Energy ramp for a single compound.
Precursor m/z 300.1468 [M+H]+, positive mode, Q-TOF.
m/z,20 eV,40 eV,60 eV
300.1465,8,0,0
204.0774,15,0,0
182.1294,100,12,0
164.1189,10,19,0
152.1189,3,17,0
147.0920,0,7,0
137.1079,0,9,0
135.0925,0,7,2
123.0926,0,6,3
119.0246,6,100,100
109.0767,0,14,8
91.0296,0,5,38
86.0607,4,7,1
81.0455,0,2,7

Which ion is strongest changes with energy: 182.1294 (C9H16N3O+) at the low end, 119.0246 (C6H3N2O+) at the high end.
FRAGMENTS	204.0774 C10H10N3O2+, 182.1294 C9H16N3O+, 164.1189 C9H14N3+, 152.1189 C8H14N3+, 119.0246 C6H3N2O+, 109.0767 C6H9N2+, 91.0296 C5H3N2+
FORMULA	C15H17N5O2
SMILES	CCn1cc(C2OCCC2NC(=O)c2c[nH]c(C#N)c2)cn1
